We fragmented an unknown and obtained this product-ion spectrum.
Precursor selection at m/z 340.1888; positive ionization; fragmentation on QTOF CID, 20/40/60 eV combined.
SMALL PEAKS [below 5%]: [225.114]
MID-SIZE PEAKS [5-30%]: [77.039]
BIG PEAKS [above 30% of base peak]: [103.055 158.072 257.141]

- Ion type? [M+H]+
- Annotated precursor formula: C17H22N7O+
- Neutral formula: C17H21N7O
- What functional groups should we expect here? methoxy, tertiary amine, benzene ring, pyrrolidine
- Please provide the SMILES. COC1CC(c2nncn2C)N(Cc2cnn(-c3ccccc3)n2)C1
